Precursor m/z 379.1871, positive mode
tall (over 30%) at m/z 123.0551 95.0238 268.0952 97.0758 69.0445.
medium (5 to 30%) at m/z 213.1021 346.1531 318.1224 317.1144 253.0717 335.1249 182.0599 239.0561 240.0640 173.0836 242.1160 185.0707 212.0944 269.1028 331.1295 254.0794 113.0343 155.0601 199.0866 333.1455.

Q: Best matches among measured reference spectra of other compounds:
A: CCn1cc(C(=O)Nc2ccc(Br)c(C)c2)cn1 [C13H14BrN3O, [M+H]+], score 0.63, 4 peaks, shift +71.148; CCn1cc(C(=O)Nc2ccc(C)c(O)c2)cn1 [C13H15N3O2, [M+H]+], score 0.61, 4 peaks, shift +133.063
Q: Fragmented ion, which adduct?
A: [M+H]+
Q: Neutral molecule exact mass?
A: 378.1804
Q: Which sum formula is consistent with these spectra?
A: C20H22N6O2
Q: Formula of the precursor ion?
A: C20H23N6O2+
Q: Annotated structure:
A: CCn1nccc1C(=O)Nc1cc(-c2cc3c(OC)cccc3n2CC)[nH]n1
Q: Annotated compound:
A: 1-ethyl-N-[3-(1-ethyl-4-methoxy-1H-indol-2-yl)-1H-pyrazol-5-yl]-1H-pyrazole-5-carboxamide
Q: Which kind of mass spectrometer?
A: Orbitrap ID-X
Q: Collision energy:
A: 60% (normalized)
